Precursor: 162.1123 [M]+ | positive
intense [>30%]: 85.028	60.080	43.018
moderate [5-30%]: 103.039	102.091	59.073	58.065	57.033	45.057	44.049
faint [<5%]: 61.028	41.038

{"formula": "C7H16NO3+", "neutral_losses": "C2H4O2 (acetic acid) to 102.091", "np_class": "Fatty acids > Fatty esters > Fatty acyl carnitines", "name": "L-carnitine", "smiles": "C[N+](C)(C)CC(O)CC(=O)O", "reported_from": "Homo sapiens, Caenorhabditis elegans", "instrument": "Orbitrap ID-X", "collision_energy": "60% (normalized)"}
